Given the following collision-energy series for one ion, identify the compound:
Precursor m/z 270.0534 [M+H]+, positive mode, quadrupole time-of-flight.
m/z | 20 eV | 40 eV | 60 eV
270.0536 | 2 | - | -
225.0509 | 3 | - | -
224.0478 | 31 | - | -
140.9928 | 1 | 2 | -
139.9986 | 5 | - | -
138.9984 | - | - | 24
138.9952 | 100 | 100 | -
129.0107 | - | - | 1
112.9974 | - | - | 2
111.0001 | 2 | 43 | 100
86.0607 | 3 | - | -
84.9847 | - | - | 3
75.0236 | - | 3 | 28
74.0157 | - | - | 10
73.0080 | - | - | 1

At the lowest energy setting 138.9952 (C7H4ClO+) is the base peak; at the highest, 111.0001 (C6H4Cl+) is.
{"formula": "C12H12ClNO4", "smiles": "O=C(NC1CCOC1C(=O)O)c1ccccc1Cl", "name": "rac-(2R,3S)-3-(2-chlorobenzamido)oxolane-2-carboxylic acid"}
